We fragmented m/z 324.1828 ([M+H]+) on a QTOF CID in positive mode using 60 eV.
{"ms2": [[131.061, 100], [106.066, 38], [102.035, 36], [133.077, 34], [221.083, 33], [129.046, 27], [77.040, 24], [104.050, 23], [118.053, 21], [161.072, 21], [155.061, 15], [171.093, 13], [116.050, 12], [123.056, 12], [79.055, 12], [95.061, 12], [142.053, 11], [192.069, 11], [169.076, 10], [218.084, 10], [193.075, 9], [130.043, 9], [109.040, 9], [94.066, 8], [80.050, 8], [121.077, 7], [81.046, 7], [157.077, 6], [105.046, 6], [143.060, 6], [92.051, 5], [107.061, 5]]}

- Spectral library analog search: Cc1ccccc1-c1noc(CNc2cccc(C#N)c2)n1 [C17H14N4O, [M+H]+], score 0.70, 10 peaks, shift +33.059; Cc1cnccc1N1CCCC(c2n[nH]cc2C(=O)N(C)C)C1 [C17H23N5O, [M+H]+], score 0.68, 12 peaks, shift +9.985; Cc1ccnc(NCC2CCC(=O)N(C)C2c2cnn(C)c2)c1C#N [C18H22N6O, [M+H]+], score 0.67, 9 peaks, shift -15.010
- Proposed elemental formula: C18H21N5O
- What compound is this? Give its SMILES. CN(C)C(=O)c1c[nH]nc1C1CCCN(c2ccc(C#N)cc2)C1
- Which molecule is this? 3-[1-(4-cyanophenyl)piperidin-3-yl]-N,N-dimethyl-1H-pyrazole-4-carboxamide
